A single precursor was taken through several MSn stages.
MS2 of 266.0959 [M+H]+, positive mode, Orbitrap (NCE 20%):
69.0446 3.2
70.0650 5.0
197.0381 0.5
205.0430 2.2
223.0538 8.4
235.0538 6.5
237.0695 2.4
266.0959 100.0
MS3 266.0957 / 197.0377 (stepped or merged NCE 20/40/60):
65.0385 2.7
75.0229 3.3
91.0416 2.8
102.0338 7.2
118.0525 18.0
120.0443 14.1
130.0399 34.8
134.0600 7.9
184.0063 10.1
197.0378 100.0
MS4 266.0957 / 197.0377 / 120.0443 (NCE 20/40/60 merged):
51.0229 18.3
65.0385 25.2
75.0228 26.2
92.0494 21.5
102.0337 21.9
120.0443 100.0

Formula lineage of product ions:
C12H16N3O2S+, minus C4H7N gives C8H9N2O2S+
What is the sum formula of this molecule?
C12H15N3O2S
Connectivity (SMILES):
CN(C1=NS(=O)(=O)c2ccccc21)C1CCNC1
